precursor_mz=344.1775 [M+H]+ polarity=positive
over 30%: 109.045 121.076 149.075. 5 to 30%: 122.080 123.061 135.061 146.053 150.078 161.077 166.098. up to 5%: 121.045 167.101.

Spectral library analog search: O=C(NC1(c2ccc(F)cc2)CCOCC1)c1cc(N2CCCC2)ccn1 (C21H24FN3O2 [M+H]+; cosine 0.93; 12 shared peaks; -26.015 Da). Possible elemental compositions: C21H26ClNO (-0.2 ppm), C13H28Cl2FN5 (-1.0 ppm), C19H22FN3O2 (+1.8 ppm), C14H28F2NO4P (-6.3 ppm), C14H25N5O3S (+7.0 ppm); 44 CHNOPSFCl formulas within 10 ppm. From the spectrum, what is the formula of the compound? C19H22FN3O2. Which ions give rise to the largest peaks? 161.077 C11H10F+; 149.075 C10H10F+; 135.061 C9H8F+; 121.076 C7H9N2+; 109.045 C7H6F+. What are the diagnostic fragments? 109.045 = fluorobenzyl. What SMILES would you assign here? CN(C)c1ccnc(C(=O)NC2(c3cccc(F)c3)CCOCC2)c1. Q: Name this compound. 4-(dimethylamino)-N-[4-(3-fluorophenyl)oxan-4-yl]pyridine-2-carboxamide. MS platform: Bruker timsTOF Pro 2. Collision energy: 40 eV. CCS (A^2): 186.4.
